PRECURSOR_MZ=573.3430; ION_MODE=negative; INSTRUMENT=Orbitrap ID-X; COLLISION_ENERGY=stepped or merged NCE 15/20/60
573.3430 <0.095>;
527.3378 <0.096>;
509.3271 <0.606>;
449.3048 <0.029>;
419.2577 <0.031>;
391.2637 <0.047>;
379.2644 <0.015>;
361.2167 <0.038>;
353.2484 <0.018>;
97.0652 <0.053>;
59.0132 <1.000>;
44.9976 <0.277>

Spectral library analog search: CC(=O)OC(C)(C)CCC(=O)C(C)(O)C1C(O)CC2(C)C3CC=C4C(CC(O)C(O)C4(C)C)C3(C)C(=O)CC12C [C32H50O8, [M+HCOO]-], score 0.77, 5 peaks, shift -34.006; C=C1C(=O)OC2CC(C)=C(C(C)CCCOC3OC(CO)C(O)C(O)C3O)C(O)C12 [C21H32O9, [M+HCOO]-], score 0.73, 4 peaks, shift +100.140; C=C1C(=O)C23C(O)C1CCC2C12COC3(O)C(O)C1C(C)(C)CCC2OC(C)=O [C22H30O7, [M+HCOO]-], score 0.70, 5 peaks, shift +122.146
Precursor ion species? [M+HCOO]-
Monoisotopic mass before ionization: 528.3451
Formulas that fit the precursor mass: C18H42F6N10O (+0.1 ppm), C28H52F4S2 (+0.3 ppm), C32H48O6 (-0.6 ppm), C28H49F5OS (+4.5 ppm); 66 CHNOPSFCl formulas within 5 ppm
Elemental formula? C32H48O6
Major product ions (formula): 527.3378 C32H47O6-; 509.3271 C32H45O5-; 97.0652 C6H9O-; 59.0132 C2H3O2-; 44.9976 CHO2-
SMILES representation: C1(C)(C)C(=O)CCC2(C)C1CCC1(C)C2C(O)CC2=C(C(C)CC(OC(C)=O)C3OC3(C)C)C(=O)CC21C
What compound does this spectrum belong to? Alisol C monoacetate
Source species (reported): Alisma plantago-aquatica
